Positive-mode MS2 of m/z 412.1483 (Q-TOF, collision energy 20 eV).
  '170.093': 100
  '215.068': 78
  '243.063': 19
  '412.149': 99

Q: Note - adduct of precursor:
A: [M+H]+
Q: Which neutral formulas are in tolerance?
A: C10H22F4N7O4P (+0.8 ppm), C13H28ClF2N3O5S (+1.0 ppm), C19H20F3N3O4 (+1.1 ppm), C13H25N5O8S (-3.3 ppm), C16H29NO7S2 (+6.0 ppm); 156 CHNOPSFCl formulas within 10 ppm
Q: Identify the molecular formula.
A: C19H20F3N3O4
Q: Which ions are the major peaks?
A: 243.063 C12H10F3O2+, 215.068 C11H10F3O+
Q: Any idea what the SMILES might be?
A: O=C1NC(=O)C2(CCCN(C(=O)C3CC(c4ccc(OC(F)(F)F)cc4)C3)C2)N1
